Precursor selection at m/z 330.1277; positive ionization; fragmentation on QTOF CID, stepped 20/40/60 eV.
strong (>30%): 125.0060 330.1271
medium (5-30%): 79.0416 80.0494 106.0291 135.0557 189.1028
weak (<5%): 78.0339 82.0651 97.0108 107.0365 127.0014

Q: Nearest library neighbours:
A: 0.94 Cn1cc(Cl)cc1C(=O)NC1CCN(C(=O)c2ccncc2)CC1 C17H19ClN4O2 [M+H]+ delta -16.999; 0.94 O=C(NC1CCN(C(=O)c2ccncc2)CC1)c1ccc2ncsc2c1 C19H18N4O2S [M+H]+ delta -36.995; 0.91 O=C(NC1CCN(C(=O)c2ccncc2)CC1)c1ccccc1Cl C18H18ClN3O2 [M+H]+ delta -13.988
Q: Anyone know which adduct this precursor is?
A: [M+H]+
Q: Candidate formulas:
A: C17H19N3O2S (+1.9 ppm), C11H19ClF3N5O (-7.9 ppm), C14H15N7O3 (-9.8 ppm); 54 CHNOPSFCl formulas within 10 ppm
Q: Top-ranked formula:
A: C17H19N3O2S
Q: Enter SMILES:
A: Cc1ccc(C(=O)NC2CCN(C(=O)c3ccncc3)CC2)s1
